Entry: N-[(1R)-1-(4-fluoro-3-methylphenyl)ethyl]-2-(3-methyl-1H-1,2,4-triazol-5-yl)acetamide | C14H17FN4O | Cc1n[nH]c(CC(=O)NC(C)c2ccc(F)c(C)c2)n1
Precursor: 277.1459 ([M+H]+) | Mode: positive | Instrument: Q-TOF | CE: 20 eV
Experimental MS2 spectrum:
137.0767 999 C9H10F+
141.0781 375 C5H9N4O+
124.0513 170 C5H6N3O+
96.0560 58 C4H6N3+
115.0543 22 C9H7+
117.0705 22
131.0614 21
